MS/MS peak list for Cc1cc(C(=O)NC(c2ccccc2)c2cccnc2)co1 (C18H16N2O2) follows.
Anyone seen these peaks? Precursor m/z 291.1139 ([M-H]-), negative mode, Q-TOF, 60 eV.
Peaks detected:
       m/e     Height
    78.035        100
    81.035         49
    81.047          8
    88.031          6
   102.035          4
   103.030         35
   143.049          5
   182.061          7
CCS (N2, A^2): 175.3
